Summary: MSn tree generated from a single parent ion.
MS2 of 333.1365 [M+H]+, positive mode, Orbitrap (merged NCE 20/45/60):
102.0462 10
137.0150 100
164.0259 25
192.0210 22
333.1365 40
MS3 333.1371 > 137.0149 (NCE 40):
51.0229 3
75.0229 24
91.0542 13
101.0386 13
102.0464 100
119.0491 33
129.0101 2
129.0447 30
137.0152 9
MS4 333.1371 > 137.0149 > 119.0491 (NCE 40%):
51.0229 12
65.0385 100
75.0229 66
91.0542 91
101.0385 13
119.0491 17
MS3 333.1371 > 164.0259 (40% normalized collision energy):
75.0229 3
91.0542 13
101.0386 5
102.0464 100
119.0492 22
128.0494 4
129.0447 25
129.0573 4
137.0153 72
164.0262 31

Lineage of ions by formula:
C18H22ClN2O2+ -(C9H15NO2)-> C9H7ClN+
{"formula": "C18H21ClN2O2", "smiles": "Clc1ccc(-c2nc(CN3CCOC4CCCCC43)co2)cc1"}
